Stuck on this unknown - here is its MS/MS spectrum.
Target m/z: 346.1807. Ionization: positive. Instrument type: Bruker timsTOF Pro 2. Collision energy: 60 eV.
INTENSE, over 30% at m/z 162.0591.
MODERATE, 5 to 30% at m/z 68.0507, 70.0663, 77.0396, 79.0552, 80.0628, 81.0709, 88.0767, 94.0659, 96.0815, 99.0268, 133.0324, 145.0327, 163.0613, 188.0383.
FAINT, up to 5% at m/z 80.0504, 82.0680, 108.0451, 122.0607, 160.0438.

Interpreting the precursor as [M+H]+ gives M = 346.1807 - 1.0073, i.e. 345.1734 Da.
Elemental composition C15H27N3O4S (+3.5 ppm, RDBE 4), picked from 46 formulas within 10 ppm.
Observed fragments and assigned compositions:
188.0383 C7H10NO3S+, loss of C8H18N2O
162.0591 C6H12NO2S+, loss of C9H16N2O2
94.0659 C6H8N+, loss of C9H20N2O4S
88.0767 C4H10NO+, loss of C11H18N2O3S
81.0709 C6H9+, loss of C9H19N3O4S
79.0552 C6H7+, loss of C9H21N3O4S
68.0507 C4H6N+, loss of C11H22N2O4S
Explained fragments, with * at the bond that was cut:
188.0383 *C(=O)N1CC2CCS(=O)(=O)C2C1
162.0591 *N1CC2CCS(=O)(=O)C2C1
88.0767 *N1CCOCC1
Candidate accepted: CC(C)(CNC(=O)N1CC2CCS(=O)(=O)C2C1)N1CCOCC1, C15H27N3O4S.
